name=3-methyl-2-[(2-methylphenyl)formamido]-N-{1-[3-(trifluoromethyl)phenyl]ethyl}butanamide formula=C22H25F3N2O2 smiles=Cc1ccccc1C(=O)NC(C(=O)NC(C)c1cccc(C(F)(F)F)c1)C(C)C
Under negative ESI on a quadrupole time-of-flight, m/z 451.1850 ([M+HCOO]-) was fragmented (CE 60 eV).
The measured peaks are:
91.0570 = 5%; 134.0597 = 9%; 134.0619 = 5%; 134.0659 = 7%; 145.0266 = 100%; 146.0621 = 5%; 174.0535 = 10%; 243.0750 = 5%
CCS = 203.7
